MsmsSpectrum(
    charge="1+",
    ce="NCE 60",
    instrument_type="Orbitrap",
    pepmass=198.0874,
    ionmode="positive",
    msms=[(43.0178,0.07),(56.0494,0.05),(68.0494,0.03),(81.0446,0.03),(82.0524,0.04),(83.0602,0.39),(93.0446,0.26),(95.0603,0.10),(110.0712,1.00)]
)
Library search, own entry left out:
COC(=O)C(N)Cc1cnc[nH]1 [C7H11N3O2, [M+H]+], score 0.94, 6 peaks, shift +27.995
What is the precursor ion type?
[M+H]+
Uncharged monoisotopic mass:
197.0800
Formula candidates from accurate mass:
C8H11N3O3 (+0.4 ppm), C6H13F2N3S (+1.5 ppm)
What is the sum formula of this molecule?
C8H11N3O3
Identify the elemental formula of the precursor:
C8H12N3O3+
For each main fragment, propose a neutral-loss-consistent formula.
110.0712 C5H8N3+; 95.0603 C5H7N2+; 93.0446 C5H5N2+; 83.0602 C4H7N2+; 43.0178 C2H3O+
What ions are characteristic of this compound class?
110.0712 = histidine immonium
Compound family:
Organic acids and derivatives > Carboxylic acids and derivatives > Amino acids, peptides, and analogues
Structure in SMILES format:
c1nc[nH]c1CC(NC(C)=O)C(=O)O
Assigned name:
N-Acetyl-L-histidine
Found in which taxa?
Caenorhabditis elegans
